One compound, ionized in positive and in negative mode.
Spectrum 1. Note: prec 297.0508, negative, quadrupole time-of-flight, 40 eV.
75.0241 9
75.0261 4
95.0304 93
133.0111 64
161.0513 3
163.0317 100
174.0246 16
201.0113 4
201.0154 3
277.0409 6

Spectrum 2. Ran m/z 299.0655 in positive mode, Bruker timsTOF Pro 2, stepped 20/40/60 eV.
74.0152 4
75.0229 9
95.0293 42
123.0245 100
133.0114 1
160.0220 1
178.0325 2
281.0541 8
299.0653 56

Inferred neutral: 298.0581 from 297.0508 as [M-H]-; 298.0582 from 299.0655 as [M+H]+
Molecular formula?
C16H11FN2OS
Major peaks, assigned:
from the [M-H]- precursor, 201.0113 C10H5N2OS-; 174.0246 C9H6N2S-; 95.0304 C6H4F-; 75.0241 C6H3-
Elucidated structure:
O=C(Nc1nc(-c2ccccc2)cs1)c1ccccc1F
